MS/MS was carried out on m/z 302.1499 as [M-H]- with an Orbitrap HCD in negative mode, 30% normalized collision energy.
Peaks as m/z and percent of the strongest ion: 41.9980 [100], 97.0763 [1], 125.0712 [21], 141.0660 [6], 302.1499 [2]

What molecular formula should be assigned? C16H21N3O3. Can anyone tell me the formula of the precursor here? C16H20N3O3-. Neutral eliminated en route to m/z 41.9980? C15H20N2O2. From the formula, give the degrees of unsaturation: 8. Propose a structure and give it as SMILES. c1cc(OCC)c(C)cc1-c1nonc1NC(=O)CCCC.
